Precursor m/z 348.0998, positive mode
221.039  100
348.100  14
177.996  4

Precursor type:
[M+H]+
Formulas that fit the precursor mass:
C14H16F3N3O2S (+2.9 ppm), C11H12F3N7O3 (-8.2 ppm), C12H24F2NO2PS2 (-8.3 ppm); 91 CHNOPSFCl formulas within 10 ppm
Formula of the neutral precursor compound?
C14H16F3N3O2S
Which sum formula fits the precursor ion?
C14H17F3N3O2S+
Substructure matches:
amide, tertiary amine, furan, thiazole, trifluoromethyl
Please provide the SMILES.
CCN(CCNC(=O)c1cnc(-c2ccco2)s1)CC(F)(F)F
MS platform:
Bruker timsTOF Pro 2
Energy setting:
20 eV
Collision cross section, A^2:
174.9
